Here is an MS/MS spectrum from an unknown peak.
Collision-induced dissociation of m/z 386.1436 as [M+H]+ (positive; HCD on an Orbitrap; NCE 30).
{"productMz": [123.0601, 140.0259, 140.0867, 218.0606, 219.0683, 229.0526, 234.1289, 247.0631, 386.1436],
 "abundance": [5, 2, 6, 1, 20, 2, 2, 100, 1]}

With [M+H]+ as the ion type, we get M = 386.1436 - 1.0073 = 385.1363.
Formula: C21H21ClFN3O, +1.6 ppm, RDBE 12 (one of 53 candidates at 5 ppm).
Can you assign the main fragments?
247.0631 C13H12ClN2O+, loss of C8H10FN
219.0683 C12H12ClN2+, loss of C9H10FNO
140.0867 C8H11FN+, loss of C13H11ClN2O
123.0601 C8H8F+, loss of C13H14ClN3O
Substructures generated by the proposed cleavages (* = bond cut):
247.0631 *C(=O)C1CCN(c2ccc(Cl)cc2C#N)CC1
219.0683 *C1CCN(c2ccc(Cl)cc2C#N)CC1
140.0867 *NCCc1ccccc1F
123.0601 *CCc1ccccc1F
Match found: C21H21ClFN3O / C1CN(c2ccc(Cl)cc2C#N)CCC1C(=O)NCCc1ccccc1F
